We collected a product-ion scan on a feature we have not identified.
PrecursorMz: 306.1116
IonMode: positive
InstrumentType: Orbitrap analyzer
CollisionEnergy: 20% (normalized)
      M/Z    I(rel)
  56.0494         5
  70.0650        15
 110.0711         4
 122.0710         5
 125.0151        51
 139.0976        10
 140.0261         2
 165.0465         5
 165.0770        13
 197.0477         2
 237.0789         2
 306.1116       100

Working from [M+H]+: M = 306.1116 - 1.0073 = 305.1043 Da.
23 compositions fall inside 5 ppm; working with C14H16ClN5O (0.0 ppm; RDBE 9).
Key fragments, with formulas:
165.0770 C7H9N4O+, loss of C7H8ClN
139.0976 C6H11N4+, loss of C8H6ClNO
125.0151 C7H6Cl+, loss of C7H11N5O; chlorobenzyl
70.0650 C4H8N+, loss of C10H9ClN4O
56.0494 C3H6N+, loss of C11H11ClN4O
Candidate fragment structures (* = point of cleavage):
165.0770 *C(=O)N1CC(Cn2ccnn2)C1
139.0976 *N1CC(Cn2ccnn2)C1
125.0151 *Cc1ccc(Cl)cc1
70.0650 *CC1CN(*)C1
With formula C14H16ClN5O, the structure that explains the spectrum is Clc1ccc(CNC(=O)N2CC(Cn3ccnn3)C2)cc1.
